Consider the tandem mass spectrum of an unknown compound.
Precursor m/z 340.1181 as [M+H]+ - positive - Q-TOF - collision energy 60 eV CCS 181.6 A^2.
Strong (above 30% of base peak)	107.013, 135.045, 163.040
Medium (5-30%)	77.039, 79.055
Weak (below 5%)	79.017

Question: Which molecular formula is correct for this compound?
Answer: C19H17NO5
Question: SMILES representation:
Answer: O=C(OCC(=O)N1CCc2ccccc21)c1ccc2c(c1)OCCO2
Question: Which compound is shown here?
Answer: 2-(2,3-dihydro-1H-indol-1-yl)-2-oxoethyl 2,3-dihydro-1,4-benzodioxine-6-carboxylate
